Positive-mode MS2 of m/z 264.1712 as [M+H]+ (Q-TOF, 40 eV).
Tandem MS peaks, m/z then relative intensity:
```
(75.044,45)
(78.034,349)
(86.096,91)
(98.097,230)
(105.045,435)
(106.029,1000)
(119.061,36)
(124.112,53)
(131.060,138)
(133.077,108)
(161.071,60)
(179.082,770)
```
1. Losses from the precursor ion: C5H11N (piperidine) to 179.082
2. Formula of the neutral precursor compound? C14H21N3O2
3. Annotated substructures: amide; alcohol; tertiary amine; pyridine; piperidine
4. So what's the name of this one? N-[1-hydroxy-3-(piperidin-1-yl)propan-2-yl]pyridine-4-carboxamide
5. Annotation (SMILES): O=C(NC(CO)CN1CCCCC1)c1ccncc1
